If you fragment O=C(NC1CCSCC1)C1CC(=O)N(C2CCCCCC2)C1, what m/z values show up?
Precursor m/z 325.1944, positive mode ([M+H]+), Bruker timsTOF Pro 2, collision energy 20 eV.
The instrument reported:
101.042 3
126.128 11
129.066 4
200.074 4
229.101 100
231.098 5
325.195 38
Ion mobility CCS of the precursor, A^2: 189.7
